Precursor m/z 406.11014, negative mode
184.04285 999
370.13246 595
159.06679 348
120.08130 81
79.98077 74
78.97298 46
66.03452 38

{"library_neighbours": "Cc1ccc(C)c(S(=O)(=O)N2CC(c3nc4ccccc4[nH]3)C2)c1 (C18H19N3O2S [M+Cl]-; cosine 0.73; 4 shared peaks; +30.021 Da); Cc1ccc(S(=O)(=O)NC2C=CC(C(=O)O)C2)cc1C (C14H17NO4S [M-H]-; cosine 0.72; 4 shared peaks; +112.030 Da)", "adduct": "[M+Cl]-", "formula": "C18H21N5O2S", "fragments": "370.13246 C18H20N5O2S-; 159.06679 C8H7N4-; 79.98077 H2NO2S-; 78.97298 HNO2S-; 66.03452 C4H4N-", "groups": "sulfonamide, benzene ring", "smiles": "c1cc(NCCNS(=O)(=O)c2cc(C)ccc2C)nnc1-n1cccc1", "instrument": "Orbitrap ID-X, MSn scans merged into one pseudo-MS2", "collision_energy": "stepped or merged NCE 15/20/40/60"}
